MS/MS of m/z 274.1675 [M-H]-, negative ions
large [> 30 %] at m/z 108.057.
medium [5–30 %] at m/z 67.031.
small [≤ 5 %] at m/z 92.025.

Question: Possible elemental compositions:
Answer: C14H21N5O (+0.6 ppm), C14H29NS2 (+2.3 ppm), C9H21F4N5 (+5.3 ppm), C12H26N3O2P (-5.4 ppm), C13H26ClN3O (-6.0 ppm); 7 CHNOPSFCl formulas within 10 ppm
Question: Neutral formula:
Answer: C14H21N5O
Question: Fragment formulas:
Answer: 108.057 C5H6N3-, 92.025 C4H2N3-, 67.031 C3H3N2-
Question: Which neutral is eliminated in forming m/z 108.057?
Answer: C9H14N2O
Question: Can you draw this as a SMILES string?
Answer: C=CCN1CCC(NC(=O)Nc2ccnc(C)n2)CC1
Question: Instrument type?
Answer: Bruker timsTOF Pro 2
Question: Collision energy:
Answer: 60 eV
Question: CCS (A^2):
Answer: 172.8
